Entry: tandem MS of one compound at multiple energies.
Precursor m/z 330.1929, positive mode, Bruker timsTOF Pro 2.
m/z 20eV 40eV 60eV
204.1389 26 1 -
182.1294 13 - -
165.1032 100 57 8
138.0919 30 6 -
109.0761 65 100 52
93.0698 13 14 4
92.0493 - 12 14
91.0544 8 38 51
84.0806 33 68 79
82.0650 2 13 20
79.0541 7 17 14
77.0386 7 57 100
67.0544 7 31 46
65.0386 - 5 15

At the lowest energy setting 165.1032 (C9H13N2O+) is the base peak; at the highest, 77.0386 (C6H5+) is.
Question: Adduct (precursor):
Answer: [M+H]+
Question: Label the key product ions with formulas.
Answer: 204.1389 C13H18NO+, 182.1294 C9H16N3O+, 165.1032 C9H13N2O+, 138.0919 C8H12NO+, 109.0761 C6H9N2+, 93.0698 C7H9+, 92.0493 C6H6N+, 91.0544 C7H7+
Question: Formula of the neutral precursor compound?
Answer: C17H23N5O2
Question: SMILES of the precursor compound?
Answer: C#CCCC1(CCC(=O)NC2(c3noc(CC)n3)CCCC2)N=N1
